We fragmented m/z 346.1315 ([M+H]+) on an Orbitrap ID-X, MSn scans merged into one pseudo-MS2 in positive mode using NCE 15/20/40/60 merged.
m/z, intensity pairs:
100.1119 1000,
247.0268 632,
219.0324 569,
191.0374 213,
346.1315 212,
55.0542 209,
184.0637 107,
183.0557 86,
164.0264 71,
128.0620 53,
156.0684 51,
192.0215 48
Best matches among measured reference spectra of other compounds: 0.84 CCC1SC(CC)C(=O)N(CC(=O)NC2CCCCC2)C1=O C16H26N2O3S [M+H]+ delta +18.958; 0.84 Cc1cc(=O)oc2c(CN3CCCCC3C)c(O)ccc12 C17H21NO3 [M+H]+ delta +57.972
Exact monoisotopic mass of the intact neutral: 345.1244
Formulas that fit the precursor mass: C18H20ClN3O2 (-0.5 ppm), C11H19F4N5OS (-1.2 ppm), C9H24N5O5PS (+1.9 ppm); 28 CHNOPSFCl formulas within 5 ppm
What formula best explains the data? C18H20ClN3O2
Any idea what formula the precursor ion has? C18H21ClN3O2+
Which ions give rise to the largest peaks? 247.0268 C12H8ClN2O2+; 219.0324 C11H8ClN2O+; 100.1119 C6H14N+
Annotated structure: O=C(Cn1nc(-c2ccc(Cl)cc2)ccc1=O)N1CCCCCC1
So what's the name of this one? 2-(2-(azepan-1-yl)-2-oxoethyl)-6-(4-chlorophenyl)pyridazin-3(2H)-one
